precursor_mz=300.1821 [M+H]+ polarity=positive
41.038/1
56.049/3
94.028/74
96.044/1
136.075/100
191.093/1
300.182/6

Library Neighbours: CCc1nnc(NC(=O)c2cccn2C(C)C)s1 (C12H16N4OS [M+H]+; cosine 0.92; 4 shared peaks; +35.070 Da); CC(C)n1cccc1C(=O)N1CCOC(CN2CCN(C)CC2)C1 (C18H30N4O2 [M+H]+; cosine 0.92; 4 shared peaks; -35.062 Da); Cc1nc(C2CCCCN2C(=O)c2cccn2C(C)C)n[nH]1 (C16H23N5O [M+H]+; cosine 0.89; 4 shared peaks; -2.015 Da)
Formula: C16H21N5O
Fragments: 136.075 C8H10NO+; 94.028 C5H4NO+; 56.049 C3H6N+
Rdbe: 9
Smiles: CC(C)n1cccc1C(=O)N1CCN(c2ncccn2)CC1
Instrument: Orbitrap ID-X
Collision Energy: merged NCE 15/20/60
